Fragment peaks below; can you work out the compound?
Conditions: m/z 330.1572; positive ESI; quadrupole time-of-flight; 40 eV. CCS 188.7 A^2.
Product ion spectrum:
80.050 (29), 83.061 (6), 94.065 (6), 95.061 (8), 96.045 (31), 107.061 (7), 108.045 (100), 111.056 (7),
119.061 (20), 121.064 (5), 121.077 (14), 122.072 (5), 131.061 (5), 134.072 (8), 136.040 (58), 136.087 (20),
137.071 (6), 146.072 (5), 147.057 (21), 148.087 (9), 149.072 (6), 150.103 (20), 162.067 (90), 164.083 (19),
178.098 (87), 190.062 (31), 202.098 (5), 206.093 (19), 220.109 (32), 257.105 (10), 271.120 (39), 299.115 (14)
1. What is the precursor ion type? [M+H]+
2. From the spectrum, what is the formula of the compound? C16H19N5O3
3. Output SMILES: CN1C(=O)CC(NC(=O)c2cc(C3CC3)no2)C1c1ccnn1C
